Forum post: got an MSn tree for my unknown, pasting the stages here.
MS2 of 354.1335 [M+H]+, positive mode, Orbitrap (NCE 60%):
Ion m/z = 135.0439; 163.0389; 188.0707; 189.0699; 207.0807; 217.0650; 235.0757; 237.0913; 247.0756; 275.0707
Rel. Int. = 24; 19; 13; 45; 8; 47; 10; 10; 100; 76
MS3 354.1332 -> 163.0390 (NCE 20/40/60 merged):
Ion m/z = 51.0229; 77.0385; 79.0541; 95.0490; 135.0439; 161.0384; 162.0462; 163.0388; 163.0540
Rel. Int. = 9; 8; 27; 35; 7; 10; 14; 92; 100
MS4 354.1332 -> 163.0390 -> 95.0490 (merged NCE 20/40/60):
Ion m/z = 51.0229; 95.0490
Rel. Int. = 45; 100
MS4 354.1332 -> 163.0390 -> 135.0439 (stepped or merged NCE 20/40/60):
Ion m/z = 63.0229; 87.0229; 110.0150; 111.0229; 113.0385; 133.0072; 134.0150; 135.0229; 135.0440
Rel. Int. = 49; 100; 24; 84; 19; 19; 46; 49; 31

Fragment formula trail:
C20H20NO5+ -(C11H13NO2)-> C9H7O3+ -(C3O2)-> C6H7O+
C20H20NO5+ -(C11H13NO2)-> C9H7O3+ -(CO)-> C8H7O2+
- Proposed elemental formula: C20H19NO5
- Which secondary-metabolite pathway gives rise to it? Alkaloids; Tyrosine alkaloids; Isoquinoline alkaloids
- Chemical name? Chelidonine
- Any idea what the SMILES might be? c12cc3c(cc1C1C(c4ccc5c(c4CN1C)OCO5)C(O)C2)OCO3
